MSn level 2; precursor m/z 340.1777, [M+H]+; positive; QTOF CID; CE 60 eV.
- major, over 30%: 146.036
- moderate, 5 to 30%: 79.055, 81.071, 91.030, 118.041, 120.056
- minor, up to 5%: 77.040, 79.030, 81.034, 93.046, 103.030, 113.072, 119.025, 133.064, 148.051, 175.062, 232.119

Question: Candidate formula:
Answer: C18H21N5O2
Question: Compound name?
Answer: 1-{imidazo[1,2-b]pyridazine-3-carbonyl}-4-{spiro[2.3]hexane-1-carbonyl}piperazine
Question: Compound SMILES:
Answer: C1CCC12CC2C(=O)N1CCN(C(=O)c2cnc3cccnn23)CC1
